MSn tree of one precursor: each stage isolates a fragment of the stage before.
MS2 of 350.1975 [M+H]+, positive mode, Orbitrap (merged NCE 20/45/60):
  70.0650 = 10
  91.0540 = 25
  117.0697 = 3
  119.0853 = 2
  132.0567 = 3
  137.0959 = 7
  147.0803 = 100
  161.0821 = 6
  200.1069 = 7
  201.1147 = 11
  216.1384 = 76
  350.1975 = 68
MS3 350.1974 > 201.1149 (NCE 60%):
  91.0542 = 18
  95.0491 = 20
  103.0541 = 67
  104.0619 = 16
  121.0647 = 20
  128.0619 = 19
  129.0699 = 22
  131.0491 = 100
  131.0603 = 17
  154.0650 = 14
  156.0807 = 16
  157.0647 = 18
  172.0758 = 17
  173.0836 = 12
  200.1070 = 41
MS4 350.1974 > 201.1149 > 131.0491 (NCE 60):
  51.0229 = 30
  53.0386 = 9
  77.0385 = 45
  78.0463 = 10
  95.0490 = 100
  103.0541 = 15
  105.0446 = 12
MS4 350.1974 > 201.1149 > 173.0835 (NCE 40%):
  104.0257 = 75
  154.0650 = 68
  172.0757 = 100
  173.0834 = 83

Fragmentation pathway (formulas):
C20H24N5O+ -(C7H9N4)-> C13H15NO+ -(C4H8N)-> C9H7O+
C20H24N5O+ -(C7H9N4)-> C13H15NO+ -(C2H4)-> C11H11NO+
Question: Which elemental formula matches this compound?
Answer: C20H23N5O
Question: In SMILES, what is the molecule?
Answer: CC(C)c1ccc(C(=O)N2CCN(c3cccc4nncn34)CC2)cc1
Question: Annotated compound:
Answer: 1-[4-(propan-2-yl)benzoyl]-4-{[1,2,4]triazolo[4,3-a]pyridin-5-yl}piperazine
